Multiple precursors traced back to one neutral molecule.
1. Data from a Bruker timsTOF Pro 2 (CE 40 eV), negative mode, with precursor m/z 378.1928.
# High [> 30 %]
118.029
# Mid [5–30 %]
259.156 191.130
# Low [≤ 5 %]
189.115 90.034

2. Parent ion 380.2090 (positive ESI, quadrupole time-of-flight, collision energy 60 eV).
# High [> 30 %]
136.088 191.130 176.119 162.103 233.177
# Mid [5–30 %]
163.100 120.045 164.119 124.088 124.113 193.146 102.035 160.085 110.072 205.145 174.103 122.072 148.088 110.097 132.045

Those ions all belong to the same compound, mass 379.2001 from 378.1928 as [M-H]-, 379.2017 from 380.2090 as [M+H]+.
formula: C21H25N5O2
fragments: from the [M+H]+ precursor, 233.177 C13H21N4+, 191.130 C10H15N4+, 176.119 C10H14N3+, 162.103 C9H12N3+, 136.088 C7H10N3+
smiles: CC(C)(Oc1ccc(C#N)cc1)C(=O)N1CCCC(c2n[nH]c(C3CC3)n2)C1
